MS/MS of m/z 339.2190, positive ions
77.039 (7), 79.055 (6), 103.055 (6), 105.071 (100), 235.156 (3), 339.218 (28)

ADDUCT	[M+H]+
CANDIDATE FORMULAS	C18H31N2O2P (-1.7 ppm), C20H26N4O (+3.1 ppm), C14H28F2N4O3 (-3.6 ppm), C15H32FN2O3P (-5.1 ppm), C17H36ClO2P (-7.2 ppm); 23 CHNOPSFCl formulas within 10 ppm
FORMULA	C20H26N4O
SMILES	CCc1ncncc1C(=O)N1CCCN(Cc2ccc(C)cc2)CC1
NAME	1-(4-ethylpyrimidine-5-carbonyl)-4-[(4-methylphenyl)methyl]-1,4-diazepane
INSTRUMENT	Bruker timsTOF Pro 2
COLLISION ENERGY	stepped 20/40/60 eV
CCS	181.0
